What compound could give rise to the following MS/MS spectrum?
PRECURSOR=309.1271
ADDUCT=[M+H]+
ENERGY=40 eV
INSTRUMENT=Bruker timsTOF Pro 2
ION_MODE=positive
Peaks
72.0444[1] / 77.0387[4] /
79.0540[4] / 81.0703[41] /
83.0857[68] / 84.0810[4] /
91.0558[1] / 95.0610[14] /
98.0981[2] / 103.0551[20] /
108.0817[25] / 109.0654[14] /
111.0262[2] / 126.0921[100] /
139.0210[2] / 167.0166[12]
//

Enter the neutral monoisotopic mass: 308.1195. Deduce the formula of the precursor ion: C15H21N2O3S+. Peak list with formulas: 167.0166 C8H7O2S+, 126.0921 C7H12NO+, 109.0654 C7H9O+, 108.0817 C7H10N+, 103.0551 C8H7+, 95.0610 C5H7N2+, 83.0857 C6H11+, 81.0703 C6H9+. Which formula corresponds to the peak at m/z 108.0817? C7H10N+. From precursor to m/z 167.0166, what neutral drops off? C7H14N2O. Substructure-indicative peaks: 77.0387 = phenyl. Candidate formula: C15H20N2O3S. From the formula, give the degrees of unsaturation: 7. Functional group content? amide; secondary amine; benzene ring. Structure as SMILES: NC(=O)C1CCC(NC2CS(=O)(=O)c3ccccc32)CC1.
